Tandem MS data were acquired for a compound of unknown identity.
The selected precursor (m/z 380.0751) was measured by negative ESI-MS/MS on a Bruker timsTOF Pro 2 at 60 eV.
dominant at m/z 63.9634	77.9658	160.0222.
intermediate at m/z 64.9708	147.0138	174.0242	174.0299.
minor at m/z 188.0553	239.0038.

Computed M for [M-H]-: 380.0751 + 1.0073 = 381.0824
Tolerance 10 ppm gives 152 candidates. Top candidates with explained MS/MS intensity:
C15H17FN5O2PS -0.2 ppm, 100%
C9H25ClN5O3PS2 -0.3 ppm, 100%
C14H13F2N7O2S +1.1 ppm, 100%
C16H19N3O4S2 +1.8 ppm, 100%
C11H14F3N7O3S -1.9 ppm, 99%
Coverage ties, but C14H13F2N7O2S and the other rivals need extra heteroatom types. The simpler C16H19N3O4S2 is right (+1.8 ppm; RDBE 9).
Fragment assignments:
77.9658 NO2S-, loss of C16H18N2O2S
64.9708 HO2S-, loss of C16H17N3O2S
63.9634 O2S-, loss of C16H18N3O2S
Record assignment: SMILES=O=C(O)CN1CCC(NS(=O)(=O)c2csc(-c3ccccc3)n2)CC1; formula=C16H19N3O4S2
